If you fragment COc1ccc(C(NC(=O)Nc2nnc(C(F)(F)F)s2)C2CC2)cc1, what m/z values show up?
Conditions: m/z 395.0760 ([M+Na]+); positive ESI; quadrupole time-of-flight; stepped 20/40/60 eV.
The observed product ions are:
161.096=1000(C11H13O+) 339.101=790 395.077=606(C15H15F3N4NaO2S+) 135.092=363(C8H11N2+) 119.060=106 133.077=104 146.072=101 91.055=87(C7H7+) 177.103=84 129.071=79
